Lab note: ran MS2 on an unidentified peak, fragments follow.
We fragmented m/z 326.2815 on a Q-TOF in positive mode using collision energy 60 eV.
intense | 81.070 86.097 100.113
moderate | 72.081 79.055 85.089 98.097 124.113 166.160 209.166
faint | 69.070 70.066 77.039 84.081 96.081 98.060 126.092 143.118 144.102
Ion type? [M+H]+
Peak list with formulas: 209.166 C12H21N2O+; 124.113 C8H14N+; 100.113 C6H14N+; 98.097 C6H12N+; 86.097 C5H12N+; 81.070 C6H9+; 79.055 C6H7+; 72.081 C4H10N+
Fragment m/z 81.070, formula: C6H9+
What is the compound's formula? C18H35N3O2
double_bond_equivalents: 3
In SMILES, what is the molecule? CCN(CC(C)(C)O)C(=O)NC1CCC(N2CCCCC2)CC1
